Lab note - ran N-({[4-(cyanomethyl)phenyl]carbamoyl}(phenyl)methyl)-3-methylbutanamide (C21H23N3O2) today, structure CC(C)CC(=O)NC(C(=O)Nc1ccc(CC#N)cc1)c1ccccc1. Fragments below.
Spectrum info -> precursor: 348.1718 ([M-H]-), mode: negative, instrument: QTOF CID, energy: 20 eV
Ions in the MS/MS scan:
S [over 30%]: [157.0408 [C9H5N2O-], 190.1236 [C12H16NO-], 348.1724 [C21H22N3O2-]]
M [5 to 30%]: [216.1032 [C13H14NO2-], 264.1149 [C16H14N3O-]]
W [up to 5%]: [131.0612 [C8H7N2-]]
Ion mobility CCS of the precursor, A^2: 197.6
